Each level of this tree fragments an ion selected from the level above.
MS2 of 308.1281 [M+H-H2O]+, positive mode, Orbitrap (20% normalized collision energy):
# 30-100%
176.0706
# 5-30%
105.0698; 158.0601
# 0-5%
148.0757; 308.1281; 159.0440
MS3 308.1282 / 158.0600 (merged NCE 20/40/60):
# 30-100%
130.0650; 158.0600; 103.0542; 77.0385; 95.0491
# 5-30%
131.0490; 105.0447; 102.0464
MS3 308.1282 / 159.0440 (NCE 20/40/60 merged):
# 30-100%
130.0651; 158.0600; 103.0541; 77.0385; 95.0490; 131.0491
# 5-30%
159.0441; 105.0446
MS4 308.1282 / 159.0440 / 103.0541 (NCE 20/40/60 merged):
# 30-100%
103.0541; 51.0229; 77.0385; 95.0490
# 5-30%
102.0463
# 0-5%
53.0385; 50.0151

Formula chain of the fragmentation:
C19H18NO3+, minus C9H10O2 gives C10H8NO+
C19H18NO3+, minus C9H11NO gives C10H7O2+, minus C2O2 gives C8H7+
Question: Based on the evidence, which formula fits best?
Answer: C19H19NO4
Question: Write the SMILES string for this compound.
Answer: Cc1cccc(CC(=O)NCC(O)c2ccc(-c3ccco3)o2)c1
